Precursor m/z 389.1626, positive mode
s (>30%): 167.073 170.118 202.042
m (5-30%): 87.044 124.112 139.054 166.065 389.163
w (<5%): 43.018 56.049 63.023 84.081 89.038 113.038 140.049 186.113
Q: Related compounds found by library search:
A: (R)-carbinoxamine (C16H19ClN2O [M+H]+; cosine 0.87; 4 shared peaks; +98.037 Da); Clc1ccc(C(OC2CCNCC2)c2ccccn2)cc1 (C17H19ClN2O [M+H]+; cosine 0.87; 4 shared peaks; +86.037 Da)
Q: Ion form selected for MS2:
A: [M+H]+
Q: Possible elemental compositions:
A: C21H25ClN2O3 (-0.1 ppm), C18H29Cl2F3O (+1.5 ppm), C12H29N4O6PS (+2.0 ppm), C10H26FN8O3PS (-4.4 ppm); 53 CHNOPSFCl formulas within 5 ppm
Q: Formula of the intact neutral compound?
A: C21H25ClN2O3
Q: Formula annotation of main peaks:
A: 202.042 C12H9ClN+; 186.113 C9H16NO3+; 170.118 C9H16NO2+; 167.073 C12H9N+; 166.065 C12H8N+; 124.112 C8H14N+; 87.044 C4H7O2+; 84.081 C5H10N+
Q: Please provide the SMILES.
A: O=C(O)CCCN1CCC(OC(c2ccc(Cl)cc2)c2ccccn2)CC1
Q: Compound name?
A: Bepotastine
Q: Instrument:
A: Orbitrap ID-X, MSn scans merged into one pseudo-MS2
Q: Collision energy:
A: NCE 20/30/40/60 merged
